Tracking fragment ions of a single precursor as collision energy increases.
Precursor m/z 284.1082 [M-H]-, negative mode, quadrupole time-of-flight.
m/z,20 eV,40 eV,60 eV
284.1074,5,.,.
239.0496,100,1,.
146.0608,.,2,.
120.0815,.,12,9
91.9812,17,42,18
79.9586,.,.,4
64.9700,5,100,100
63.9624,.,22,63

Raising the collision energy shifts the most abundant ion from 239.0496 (C10H11N2O3S-) to 64.9700 (HO2S-).
formula	C12H19N3O3S
smiles	Cc1cccc(C)c1NC(=O)CNS(=O)(=O)N(C)C
